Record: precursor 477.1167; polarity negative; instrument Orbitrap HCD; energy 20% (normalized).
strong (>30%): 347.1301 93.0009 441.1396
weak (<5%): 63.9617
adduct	[M+Cl]-
formula	C22H23FN4O3S
groups	amide; aniline nitrogen; sulfonamide; benzene ring; pyrazole; aryl fluoride
smiles	CCS(=O)(=O)N1CCCc2cc(NC(=O)c3cc(-c4ccc(F)cc4)nn3C)ccc21
